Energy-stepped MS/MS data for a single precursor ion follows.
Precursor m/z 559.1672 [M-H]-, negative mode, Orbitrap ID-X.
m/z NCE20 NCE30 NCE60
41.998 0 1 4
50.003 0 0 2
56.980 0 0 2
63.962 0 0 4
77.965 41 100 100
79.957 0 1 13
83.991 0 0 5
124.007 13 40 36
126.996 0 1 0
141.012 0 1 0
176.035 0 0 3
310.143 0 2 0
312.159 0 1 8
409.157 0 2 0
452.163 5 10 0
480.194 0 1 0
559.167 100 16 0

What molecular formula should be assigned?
C26H32N4O6S2
Structure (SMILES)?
CCNS(=O)(=O)NC(=O)c1csc(CN(CCCc2ccccc2)C(=O)c2cc(OC)c(C)c(OC)c2)n1
